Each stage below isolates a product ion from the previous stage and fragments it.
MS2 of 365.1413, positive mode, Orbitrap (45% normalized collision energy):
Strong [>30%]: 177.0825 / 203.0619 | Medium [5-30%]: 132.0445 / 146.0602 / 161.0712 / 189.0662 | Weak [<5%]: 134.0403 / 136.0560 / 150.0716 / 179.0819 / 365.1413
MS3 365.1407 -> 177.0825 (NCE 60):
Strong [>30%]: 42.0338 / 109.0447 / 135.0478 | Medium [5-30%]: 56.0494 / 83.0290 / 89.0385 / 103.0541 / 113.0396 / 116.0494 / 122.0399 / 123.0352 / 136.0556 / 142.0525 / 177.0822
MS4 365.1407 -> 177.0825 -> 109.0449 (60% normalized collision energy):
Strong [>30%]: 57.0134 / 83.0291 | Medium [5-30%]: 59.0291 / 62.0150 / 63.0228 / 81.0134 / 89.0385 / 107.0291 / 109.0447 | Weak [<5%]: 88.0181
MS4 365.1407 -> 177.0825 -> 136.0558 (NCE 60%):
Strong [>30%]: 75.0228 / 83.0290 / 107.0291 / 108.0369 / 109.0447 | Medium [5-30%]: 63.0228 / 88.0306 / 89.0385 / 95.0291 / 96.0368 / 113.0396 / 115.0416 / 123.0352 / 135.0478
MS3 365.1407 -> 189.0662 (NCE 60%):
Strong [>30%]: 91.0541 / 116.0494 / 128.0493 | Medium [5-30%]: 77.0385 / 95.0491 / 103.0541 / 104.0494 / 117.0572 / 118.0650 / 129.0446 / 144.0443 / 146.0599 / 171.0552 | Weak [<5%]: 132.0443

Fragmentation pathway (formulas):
C20H18FN4O2+ -(C10H8N2O2)-> C10H10FN2+ -(C2H3N)-> C8H7FN+
C20H18FN4O2+ -(C10H9FN2)-> C10H9N2O2+
1. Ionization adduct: [M+H]+
2. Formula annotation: C20H17FN4O2
3. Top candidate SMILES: C1(=O)NCCc2ccc(NC(=O)c3cc(-c4ccc(F)cc4)nn3C)cc21
